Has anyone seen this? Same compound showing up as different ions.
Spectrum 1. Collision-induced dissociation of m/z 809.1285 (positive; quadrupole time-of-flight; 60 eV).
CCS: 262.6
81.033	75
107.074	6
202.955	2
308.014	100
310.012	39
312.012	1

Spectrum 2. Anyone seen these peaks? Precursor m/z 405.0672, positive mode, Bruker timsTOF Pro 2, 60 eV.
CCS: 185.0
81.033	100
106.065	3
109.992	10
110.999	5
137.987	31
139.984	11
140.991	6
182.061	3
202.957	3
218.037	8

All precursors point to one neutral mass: 404.0606 from 809.1285 as [2M+H]+, 404.0599 from 405.0672 as [M+H]+.
formula	C19H17ClN2O4S
fragments	from the [M+H]+ precursor, 218.037 C12H9ClNO+; 182.061 C12H8NO+; 110.999 C6H4Cl+; 81.033 C5H5O+
name	2-chloro-N-[(furan-2-yl)methyl]-5-[methyl(phenyl)sulfamoyl]benzamide
smiles	CN(c1ccccc1)S(=O)(=O)c1ccc(Cl)c(C(=O)NCc2ccco2)c1
